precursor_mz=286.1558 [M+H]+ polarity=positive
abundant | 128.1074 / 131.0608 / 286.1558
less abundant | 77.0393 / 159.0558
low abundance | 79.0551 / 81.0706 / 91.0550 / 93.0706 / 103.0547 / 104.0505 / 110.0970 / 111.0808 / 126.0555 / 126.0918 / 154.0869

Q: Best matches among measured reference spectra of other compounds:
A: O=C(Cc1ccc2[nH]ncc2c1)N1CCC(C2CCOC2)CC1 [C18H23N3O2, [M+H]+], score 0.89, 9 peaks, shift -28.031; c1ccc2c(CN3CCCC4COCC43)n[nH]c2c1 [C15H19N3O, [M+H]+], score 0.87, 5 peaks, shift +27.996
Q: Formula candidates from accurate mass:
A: C16H19N3O2 (+2.8 ppm), C8H23N5O4S (+5.1 ppm), C11H25FNO4P (-7.0 ppm), C11H19F4N3O (+7.4 ppm), C13H23N3O2S (-9.0 ppm); 21 CHNOPSFCl formulas within 10 ppm
Q: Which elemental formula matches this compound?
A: C16H19N3O2
Q: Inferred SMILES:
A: O=C(Cc1ccc2cn[nH]c2c1)N1CCC2(CCOC2)C1
Q: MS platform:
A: Bruker timsTOF Pro 2
Q: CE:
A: stepped 20/40/60 eV
Q: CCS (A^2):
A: 172.9
